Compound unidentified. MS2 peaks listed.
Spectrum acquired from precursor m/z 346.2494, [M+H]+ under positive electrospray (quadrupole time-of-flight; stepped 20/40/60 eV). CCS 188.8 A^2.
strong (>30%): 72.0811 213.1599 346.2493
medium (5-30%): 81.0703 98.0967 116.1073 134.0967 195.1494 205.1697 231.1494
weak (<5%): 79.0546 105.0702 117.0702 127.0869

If [M+H]+ is correct, the neutral compound is 346.2494 - 1.0073 = 345.2421 Da.
With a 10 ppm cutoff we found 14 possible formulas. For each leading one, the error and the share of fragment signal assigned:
C20H31N3O2 +1.4 ppm, 100%
C17H32FN3O3 -1.9 ppm, 67%
C13H28FN9O +5.9 ppm, 78%
C17H35N3O2S -8.3 ppm, 67%
Result: C20H31N3O2 explains the most MS/MS signal at +1.4 ppm, RDBE 7.
Working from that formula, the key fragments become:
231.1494 C14H19N2O+, loss of C6H13NO
213.1599 C11H21N2O2+, loss of C9H11N
205.1697 C13H21N2+, loss of C7H11NO2
195.1494 C11H19N2O+, loss of C9H13NO
134.0967 C9H12N+, loss of C11H20N2O2
116.1073 C6H14NO+, loss of C14H18N2O
98.0967 C6H12N+, loss of C14H20N2O2
81.0703 C6H9+, loss of C14H23N3O2
72.0811 C4H10N+, loss of C16H22N2O2
Spectrum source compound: CC(C)(CNC(=O)NCC1CCC(O)C1)N1CCc2ccccc2C1, C20H31N3O2.
A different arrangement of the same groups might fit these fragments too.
